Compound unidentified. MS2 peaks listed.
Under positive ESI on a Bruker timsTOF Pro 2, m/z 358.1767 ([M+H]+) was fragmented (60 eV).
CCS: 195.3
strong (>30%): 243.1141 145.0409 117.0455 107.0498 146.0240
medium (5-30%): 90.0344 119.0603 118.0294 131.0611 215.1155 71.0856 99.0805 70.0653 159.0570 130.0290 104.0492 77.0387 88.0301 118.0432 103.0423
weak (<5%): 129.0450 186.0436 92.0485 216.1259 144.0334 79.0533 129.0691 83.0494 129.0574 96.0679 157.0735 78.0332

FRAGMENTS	243.1141 C14H15N2O2+, 145.0409 C8H5N2O+, 117.0455 C7H5N2+
DIAGNOSTIC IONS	70.0653 = pyrrolinium (proline/pyrrolidine immonium)
FORMULA	C19H23N3O4
RDBE	10
SMILES	CC(C)(C)Cc1nc(-c2cccc(C(=O)N3CCCC3C(=O)O)c2)no1
